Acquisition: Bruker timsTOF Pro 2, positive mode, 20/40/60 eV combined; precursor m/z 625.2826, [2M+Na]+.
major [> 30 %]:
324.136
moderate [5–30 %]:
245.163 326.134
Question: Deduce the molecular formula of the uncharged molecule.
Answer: C13H23N3O3S
Question: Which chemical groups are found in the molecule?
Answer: amide, sulfonamide, piperidine
Question: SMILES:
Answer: NS(=O)(=O)N1CCC(C(=O)NC(C2CC2)C2CC2)CC1
Question: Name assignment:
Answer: N-(dicyclopropylmethyl)-1-sulfamoylpiperidine-4-carboxamide
